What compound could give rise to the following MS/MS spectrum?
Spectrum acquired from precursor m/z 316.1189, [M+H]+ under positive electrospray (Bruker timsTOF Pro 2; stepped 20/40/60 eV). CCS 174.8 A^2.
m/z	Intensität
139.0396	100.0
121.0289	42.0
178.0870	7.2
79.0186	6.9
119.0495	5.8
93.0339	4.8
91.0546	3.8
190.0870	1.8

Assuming [M+H]+, what neutral mass results? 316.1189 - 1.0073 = 315.1116 Da.
Candidates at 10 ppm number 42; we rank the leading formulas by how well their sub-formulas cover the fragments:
C14H18FNO6 -0.6 ppm, 100%
C10H17N7O3S +0.8 ppm, 100%
C17H17NO5 +3.0 ppm, 100%
Tied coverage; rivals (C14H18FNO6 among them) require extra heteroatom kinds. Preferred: C17H17NO5, +3.0 ppm, RDBE 10.
Assign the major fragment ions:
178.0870 C10H12NO2+, loss of C7H6O3
139.0396 C7H7O3+, loss of C10H11NO2
121.0289 C7H5O2+, loss of C10H13NO3
119.0495 C8H7O+, loss of C9H11NO4
93.0339 C6H5O+, loss of C11H13NO4
91.0546 C7H7+, loss of C10H11NO5; benzyl/tropylium
79.0186 C5H3O+, loss of C12H15NO4
Structural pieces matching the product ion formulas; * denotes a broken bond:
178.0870 *N(C)C(=O)C1COc2ccccc21
139.0396 *Cc1cc(C(=O)O)c(C)o1
121.0289 *Cc1cc(C(*)=O)c(C)o1
119.0495 *C1COc2ccccc21
The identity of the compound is Cc1oc(CN(C)C(=O)C2COc3ccccc32)cc1C(=O)O, formula C17H17NO5.
Stereo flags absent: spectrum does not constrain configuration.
